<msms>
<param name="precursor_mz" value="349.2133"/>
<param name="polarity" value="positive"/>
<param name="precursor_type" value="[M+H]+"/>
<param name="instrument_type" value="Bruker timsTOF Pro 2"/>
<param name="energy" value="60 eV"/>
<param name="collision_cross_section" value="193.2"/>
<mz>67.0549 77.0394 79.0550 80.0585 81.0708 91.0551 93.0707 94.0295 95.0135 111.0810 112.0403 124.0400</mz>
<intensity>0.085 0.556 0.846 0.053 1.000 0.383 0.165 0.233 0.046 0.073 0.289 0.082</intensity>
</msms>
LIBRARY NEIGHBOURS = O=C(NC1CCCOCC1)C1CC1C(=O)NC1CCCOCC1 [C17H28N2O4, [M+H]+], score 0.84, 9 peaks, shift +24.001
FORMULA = C19H28N2O4
SMILES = O=C(NC1CC12CCOCC2)C1CC1C(=O)NC1CC12CCOCC2
